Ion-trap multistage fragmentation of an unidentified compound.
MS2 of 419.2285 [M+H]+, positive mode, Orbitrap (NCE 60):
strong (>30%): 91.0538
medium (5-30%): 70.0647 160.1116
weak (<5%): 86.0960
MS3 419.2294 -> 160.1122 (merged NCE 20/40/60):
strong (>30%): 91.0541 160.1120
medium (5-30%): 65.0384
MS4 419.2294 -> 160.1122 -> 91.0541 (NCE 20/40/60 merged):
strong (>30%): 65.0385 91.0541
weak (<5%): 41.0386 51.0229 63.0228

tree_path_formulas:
C21H31N4O5+ -(C10H17N3O5)-> C11H14N+ -(C4H7N)-> C7H7+
Question: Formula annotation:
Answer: C21H30N4O5
Question: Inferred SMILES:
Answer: C(=O)(NC(CC(C)C)C(=O)NCC(N)=O)C1CCCN1C(=O)OCc1ccccc1
Question: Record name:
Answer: Z-Pro-leu-gly-NH2
